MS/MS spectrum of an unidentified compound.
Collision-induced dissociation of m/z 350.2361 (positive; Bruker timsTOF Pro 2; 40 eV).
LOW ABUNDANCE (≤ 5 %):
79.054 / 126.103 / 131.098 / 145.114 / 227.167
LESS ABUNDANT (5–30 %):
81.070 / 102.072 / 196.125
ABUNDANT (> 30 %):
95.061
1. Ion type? [M+H]+
2. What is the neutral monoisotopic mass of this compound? 349.2278
3. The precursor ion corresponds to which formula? C18H29FN5O+
4. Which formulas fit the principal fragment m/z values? 196.125 C10H15FN3+; 95.061 C5H7N2+; 81.070 C6H9+
5. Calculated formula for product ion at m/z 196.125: C10H15FN3+
6. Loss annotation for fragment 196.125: C8H14N2O
7. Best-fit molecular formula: C18H28FN5O
8. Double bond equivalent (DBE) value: 7
9. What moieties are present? tertiary amine; urea; pyrrolidine; pyrazole
10. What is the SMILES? CN(CC1CC(F)CN1Cc1ccnn1C)C(=O)NC1C=CCCC1
